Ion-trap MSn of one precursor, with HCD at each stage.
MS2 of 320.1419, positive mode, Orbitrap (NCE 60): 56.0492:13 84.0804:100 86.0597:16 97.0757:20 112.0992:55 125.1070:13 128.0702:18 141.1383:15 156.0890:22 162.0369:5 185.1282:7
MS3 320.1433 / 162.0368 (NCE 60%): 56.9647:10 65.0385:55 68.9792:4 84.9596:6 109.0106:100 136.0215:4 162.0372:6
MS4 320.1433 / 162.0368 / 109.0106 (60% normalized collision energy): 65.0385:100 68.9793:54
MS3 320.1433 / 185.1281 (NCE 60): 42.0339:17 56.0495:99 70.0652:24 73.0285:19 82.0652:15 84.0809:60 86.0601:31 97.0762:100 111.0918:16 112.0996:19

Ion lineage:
C16H22N3O2S+, minus C7H14N2O2 gives C9H8NS+, minus C3H3N gives C6H5S+
C16H22N3O2S+, minus C7H5NS gives C9H17N2O2+
{"adduct": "[M+H]+", "formula": "C16H21N3O2S", "smiles": "CC(c1nc2ccccc2s1)N1CCN(CCC(=O)O)CC1"}
